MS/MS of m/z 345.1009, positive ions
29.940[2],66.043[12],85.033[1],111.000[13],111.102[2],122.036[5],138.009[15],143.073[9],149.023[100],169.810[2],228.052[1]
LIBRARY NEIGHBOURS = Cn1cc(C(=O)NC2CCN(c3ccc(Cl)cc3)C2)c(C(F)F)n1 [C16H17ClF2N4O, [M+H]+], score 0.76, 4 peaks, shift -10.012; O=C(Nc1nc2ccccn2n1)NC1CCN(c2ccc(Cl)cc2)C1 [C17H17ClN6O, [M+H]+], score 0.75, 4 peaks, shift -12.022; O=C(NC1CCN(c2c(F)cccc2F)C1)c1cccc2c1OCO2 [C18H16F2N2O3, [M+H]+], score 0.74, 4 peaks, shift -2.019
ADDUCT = [M+H]+
CANDIDATE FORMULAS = C10H15F3N4O6 (-2.2 ppm), C18H17ClN2O3 (+2.5 ppm), C14H23Cl2FO4 (-6.2 ppm), C19H12N4O3 (+7.8 ppm), C15H18ClF5O (-8.7 ppm); 93 CHNOPSFCl formulas within 10 ppm
FORMULA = C18H17ClN2O3
SMILES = c1ccc(C(=O)NC2CCN(c3cccc(Cl)c3)C2)c2c1OCO2
INSTRUMENT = Bruker timsTOF Pro 2
COLLISION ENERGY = 60 eV
CCS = 172.3
